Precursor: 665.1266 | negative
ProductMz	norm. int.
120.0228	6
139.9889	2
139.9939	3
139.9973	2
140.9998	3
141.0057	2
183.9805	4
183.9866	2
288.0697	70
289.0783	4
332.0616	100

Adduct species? [2M-H]-. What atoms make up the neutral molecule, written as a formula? C16H15NO5S. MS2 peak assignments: 288.0697 C15H14NO3S-, 139.9939 C6H4O2S-, 120.0228 C7H4O2-. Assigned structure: COc1ccc2c(c1)CCN2S(=O)(=O)c1ccc(C(=O)O)cc1. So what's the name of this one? 4-[(5-methoxy-2,3-dihydro-1H-indol-1-yl)sulfonyl]benzoic acid. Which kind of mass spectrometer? Bruker timsTOF Pro 2. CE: 40 eV. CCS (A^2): 230.4.
